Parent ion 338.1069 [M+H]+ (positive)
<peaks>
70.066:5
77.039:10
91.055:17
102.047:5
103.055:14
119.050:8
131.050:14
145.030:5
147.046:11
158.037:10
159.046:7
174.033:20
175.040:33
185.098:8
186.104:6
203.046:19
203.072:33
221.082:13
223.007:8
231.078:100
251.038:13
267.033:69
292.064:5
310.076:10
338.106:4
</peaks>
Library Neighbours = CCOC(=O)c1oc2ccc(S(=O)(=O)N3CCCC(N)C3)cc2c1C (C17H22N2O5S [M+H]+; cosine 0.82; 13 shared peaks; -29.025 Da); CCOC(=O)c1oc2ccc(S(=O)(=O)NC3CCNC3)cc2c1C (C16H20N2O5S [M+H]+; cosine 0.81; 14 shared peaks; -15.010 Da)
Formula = C16H19NO5S
Precursor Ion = C16H20NO5S+
Fragments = 267.033 C12H11O5S+; 203.072 C12H11O3+; 175.040 C10H7O3+
Smiles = CCOC(=O)c1oc2ccc(S(=O)(=O)NC3(C)CC3)cc2c1C
Name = ethyl 3-methyl-5-[(1-methylcyclopropyl)sulfamoyl]-1-benzofuran-2-carboxylate
Instrument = Bruker timsTOF Pro 2
Collision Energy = 20/40/60 eV combined
Ccs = 183.4
